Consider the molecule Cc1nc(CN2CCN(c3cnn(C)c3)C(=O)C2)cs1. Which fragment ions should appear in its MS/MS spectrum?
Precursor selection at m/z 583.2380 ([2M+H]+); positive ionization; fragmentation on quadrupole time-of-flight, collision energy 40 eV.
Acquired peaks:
mz:112.0219 int:9
mz:138.1030 int:3
mz:165.1146 int:6
mz:179.0906 int:2
mz:221.0867 int:6
mz:247.1014 int:6
mz:264.1282 int:56
mz:292.1233 int:100
CCS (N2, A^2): 230.7
